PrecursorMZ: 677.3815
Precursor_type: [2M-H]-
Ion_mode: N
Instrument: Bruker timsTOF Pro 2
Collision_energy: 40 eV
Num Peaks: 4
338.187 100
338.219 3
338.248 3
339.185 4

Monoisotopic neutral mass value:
339.1947
Based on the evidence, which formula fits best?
C20H25N3O2
Major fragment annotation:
338.187 C20H24N3O2-
